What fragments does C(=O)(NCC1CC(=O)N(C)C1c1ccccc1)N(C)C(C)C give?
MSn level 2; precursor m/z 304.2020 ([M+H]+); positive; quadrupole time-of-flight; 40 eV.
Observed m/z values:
72.081:138[C4H10N+] 74.097:324[C4H12N+] 91.054:972[C7H7+] 100.077:714[C5H10NO+] 117.070:240[C9H9+] 119.086:78[C9H11+] 129.071:414[C10H9+] 129.105:74 131.086:668[C10H11+] 134.096:84[C9H12N+] 145.064:76[C10H9O+] 157.066:89[C11H9O+] 174.092:68[C11H12NO+] 176.108:999[C11H14NO+] 188.107:76[C12H14NO+] 231.117:47
CCS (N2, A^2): 174.9
